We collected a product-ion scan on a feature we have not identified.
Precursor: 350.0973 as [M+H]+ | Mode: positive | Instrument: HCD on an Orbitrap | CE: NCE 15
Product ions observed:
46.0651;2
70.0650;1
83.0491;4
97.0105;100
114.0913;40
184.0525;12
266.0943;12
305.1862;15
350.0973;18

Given [M+H]+, one obtains M = 350.0973 - 1.0073 = 349.0900 Da.
Taking C18H20ClNO2S from the 47 candidates at 5 ppm (-0.9 ppm error, RDBE 9).
My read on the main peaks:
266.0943 C14H17ClNO2+, loss of C4H4S
184.0525 C9H11ClNO+, loss of C9H10OS
114.0913 C6H12NO+, loss of C12H9ClOS
97.0105 C5H5S+, loss of C13H16ClNO2
83.0491 C5H7O+, loss of C13H14ClNOS
These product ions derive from O=C(Cc1ccccc1Cl)N(Cc1cccs1)C1CCOCC1, molecular formula C18H20ClNO2S.
